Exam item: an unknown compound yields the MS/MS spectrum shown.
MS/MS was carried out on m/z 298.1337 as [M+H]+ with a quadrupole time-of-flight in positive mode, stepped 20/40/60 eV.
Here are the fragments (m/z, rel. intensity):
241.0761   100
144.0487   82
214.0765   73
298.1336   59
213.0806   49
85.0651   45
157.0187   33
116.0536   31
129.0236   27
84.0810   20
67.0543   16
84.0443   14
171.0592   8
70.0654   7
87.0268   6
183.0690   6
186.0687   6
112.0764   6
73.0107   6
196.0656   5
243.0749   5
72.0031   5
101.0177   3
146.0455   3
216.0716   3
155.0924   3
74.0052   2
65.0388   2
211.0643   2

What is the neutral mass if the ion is [M+H]+? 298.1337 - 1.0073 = 297.1264 Da.
27 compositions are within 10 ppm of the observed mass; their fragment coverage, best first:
C12H19N5O2S +1.6 ppm, 97%
C11H23NO6S +6.1 ppm, 95%
C10H18F3N5S +9.8 ppm, 91%
C9H17F2N5O4 +5.3 ppm, 90%
Consensus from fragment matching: C12H19N5O2S (+1.6 ppm error, RDBE 6).
Main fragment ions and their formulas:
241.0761 C9H13N4O2S+, loss of C3H7N
214.0765 C7H12N5OS+, loss of C5H8O
213.0806 C8H13N4OS+, loss of C4H7NO
144.0487 C6H10NOS+, loss of C6H10N4O
85.0651 C5H9O+, loss of C7H11N5OS
Each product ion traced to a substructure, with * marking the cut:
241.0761 *C(=O)C(C)Sc1nnnn1C1CCOCC1
214.0765 *n1nnnc1SC(C)C(=O)NCC=C
213.0806 *C(C)Sc1nnnn1C1CCOCC1
144.0487 *SC(C)C(=O)NCC=C
Answer: C12H19N5O2S, C=CCNC(=O)C(C)Sc1nnnn1C1CCOCC1
